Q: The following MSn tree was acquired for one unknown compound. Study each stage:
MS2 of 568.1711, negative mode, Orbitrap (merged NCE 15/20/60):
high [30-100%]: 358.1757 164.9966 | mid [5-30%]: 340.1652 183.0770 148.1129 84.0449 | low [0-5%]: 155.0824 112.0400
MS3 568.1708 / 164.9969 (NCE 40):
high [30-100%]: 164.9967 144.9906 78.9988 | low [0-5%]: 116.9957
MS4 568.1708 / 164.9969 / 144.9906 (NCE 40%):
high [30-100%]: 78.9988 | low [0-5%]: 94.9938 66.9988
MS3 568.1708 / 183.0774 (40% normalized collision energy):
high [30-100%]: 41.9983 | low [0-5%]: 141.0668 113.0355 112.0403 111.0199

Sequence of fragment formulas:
C26H26F4N3O7-, minus C20H25N3O6 gives C6HF4O-
C26H26F4N3O7-, minus C18H15F4NO4 gives C8H11N2O3-
{"adduct": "[M-H]-", "formula": "C26H27F4N3O7", "class": "Hybrid peptides", "smiles": "CC(NC(=O)C(=O)Nc1ccccc1C(C)(C)C)C(=O)NC(CC(=O)O)C(=O)COc1c(F)c(F)cc(F)c1F", "name": "Emricasan"}
